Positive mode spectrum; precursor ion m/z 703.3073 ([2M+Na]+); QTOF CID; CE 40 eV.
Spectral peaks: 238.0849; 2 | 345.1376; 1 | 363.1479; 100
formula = C20H21FN2O2
